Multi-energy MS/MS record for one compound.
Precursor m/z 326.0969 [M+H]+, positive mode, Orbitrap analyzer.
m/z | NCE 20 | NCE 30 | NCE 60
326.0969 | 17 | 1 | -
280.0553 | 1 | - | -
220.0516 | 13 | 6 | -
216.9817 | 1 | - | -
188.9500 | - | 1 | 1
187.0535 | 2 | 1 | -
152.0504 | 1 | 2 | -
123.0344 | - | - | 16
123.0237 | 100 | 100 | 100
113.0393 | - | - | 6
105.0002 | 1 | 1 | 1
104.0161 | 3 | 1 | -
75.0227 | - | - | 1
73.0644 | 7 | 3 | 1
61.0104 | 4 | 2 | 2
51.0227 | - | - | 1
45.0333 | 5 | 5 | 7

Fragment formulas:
220.0516 C10H7FN3O2+, 123.0237 C7H4FO+
Which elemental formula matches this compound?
C14H16FN3O3S
Q: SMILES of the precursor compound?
CCOCCSc1nnc(CNC(=O)c2ccc(F)cc2)o1
